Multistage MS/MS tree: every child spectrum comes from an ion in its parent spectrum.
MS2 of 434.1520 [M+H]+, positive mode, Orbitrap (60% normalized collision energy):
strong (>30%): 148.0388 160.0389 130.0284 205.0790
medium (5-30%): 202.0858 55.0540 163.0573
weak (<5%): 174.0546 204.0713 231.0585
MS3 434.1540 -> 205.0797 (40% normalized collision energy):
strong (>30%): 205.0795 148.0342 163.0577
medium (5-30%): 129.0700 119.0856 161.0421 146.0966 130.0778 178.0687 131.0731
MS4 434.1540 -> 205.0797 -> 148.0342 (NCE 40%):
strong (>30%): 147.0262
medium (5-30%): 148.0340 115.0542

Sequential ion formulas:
C24H24N3O3S+ -(C13H11NO3)-> C11H13N2S+
Candidate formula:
C24H23N3O3S
Structure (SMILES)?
Cc1ccc(-c2nc(NC(=O)C(C(C)C)N3C(=O)c4ccccc4C3=O)sc2C)cc1
